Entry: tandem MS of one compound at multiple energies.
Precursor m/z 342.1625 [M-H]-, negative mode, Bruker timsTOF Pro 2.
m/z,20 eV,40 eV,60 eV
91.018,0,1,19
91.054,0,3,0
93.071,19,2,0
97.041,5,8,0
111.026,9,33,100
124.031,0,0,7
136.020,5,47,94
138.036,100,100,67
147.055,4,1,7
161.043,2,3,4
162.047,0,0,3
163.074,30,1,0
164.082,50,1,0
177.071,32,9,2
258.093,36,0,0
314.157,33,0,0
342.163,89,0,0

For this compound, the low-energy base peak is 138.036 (C7H5FNO-) and the high-energy base peak is 111.026 (C6H4FO-).
Q: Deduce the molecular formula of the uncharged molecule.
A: C19H22FN3O2
Q: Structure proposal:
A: C#CCCC1(CCC(=O)NC2CC(C)(C)Oc3cc(F)ccc32)N=N1
